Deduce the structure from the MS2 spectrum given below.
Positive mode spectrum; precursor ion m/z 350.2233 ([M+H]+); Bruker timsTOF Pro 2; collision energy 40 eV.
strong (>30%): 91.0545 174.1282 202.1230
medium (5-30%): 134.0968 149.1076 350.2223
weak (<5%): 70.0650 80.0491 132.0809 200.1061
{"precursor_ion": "C22H28N3O+", "fragments": "202.1230 C13H16NO+; 174.1282 C12H16N+; 91.0545 C7H7+", "formula": "C22H27N3O", "smiles": "O=C(C1CCCN(Cc2ccccc2)C1)N1CCCC1c1ccccn1", "name": "2-[1-(1-benzylpiperidine-3-carbonyl)pyrrolidin-2-yl]pyridine"}
